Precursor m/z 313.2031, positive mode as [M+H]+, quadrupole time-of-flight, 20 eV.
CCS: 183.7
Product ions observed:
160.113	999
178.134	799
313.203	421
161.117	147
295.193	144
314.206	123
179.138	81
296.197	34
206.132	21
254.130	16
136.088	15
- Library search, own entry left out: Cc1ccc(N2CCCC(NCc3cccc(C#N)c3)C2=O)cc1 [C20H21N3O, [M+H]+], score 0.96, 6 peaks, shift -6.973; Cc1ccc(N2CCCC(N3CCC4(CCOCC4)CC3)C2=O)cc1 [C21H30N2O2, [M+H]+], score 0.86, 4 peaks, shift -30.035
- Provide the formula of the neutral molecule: C18H24N4O
- What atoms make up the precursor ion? C18H25N4O+
- Fragment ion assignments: 295.193 C18H23N4+, 178.134 C10H16N3+, 160.113 C11H14N+
- Substructures: lactam, benzene ring, pyrazole
- Candidate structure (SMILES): CCCn1cc(NC2CCCN(c3ccc(C)cc3)C2=O)cn1
- Compound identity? 1-(4-methylphenyl)-3-[(1-propyl-1H-pyrazol-4-yl)amino]piperidin-2-one
